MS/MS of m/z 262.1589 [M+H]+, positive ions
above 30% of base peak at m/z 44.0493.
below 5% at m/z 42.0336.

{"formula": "C19H19N", "groups": "tertiary amine, benzene ring", "smiles": "c1ccc2c(c1)C1=C(CCN(C)C1)c1ccccc1C2", "name": "Setiptiline", "instrument": "Orbitrap ID-X", "collision_energy": "NCE 60"}
